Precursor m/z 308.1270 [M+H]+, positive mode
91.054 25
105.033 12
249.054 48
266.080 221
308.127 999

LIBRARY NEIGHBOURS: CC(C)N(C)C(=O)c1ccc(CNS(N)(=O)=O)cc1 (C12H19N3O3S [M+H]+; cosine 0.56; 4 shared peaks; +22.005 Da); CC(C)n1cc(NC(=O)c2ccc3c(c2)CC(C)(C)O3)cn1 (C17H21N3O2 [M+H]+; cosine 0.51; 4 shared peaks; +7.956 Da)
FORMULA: C14H17F4NO2
FRAGMENTS: 266.080 C11H12F4NO2+, 249.054 C11H9F4O2+
NEUTRAL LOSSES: C3H6 (propene) to 266.080
GROUPS: amide, benzene ring
SMILES: CC(C)NC(=O)c1ccc(COCC(F)(F)C(F)F)cc1
INSTRUMENT: Orbitrap ID-X
COLLISION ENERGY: NCE 20%
